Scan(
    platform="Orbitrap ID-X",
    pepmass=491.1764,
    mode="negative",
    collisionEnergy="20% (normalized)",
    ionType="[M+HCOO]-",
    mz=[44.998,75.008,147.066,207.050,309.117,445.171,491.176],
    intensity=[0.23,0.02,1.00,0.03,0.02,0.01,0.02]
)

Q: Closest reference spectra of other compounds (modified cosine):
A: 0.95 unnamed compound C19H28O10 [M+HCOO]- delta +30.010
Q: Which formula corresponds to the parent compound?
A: C20H30O11
Q: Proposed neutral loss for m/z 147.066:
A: C15H20O9
Q: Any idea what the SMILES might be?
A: CCC(C)(O)C(O)C(=O)OCc1ccc(OC2OC(CO)C(O)C(O)C2O)c(OC)c1
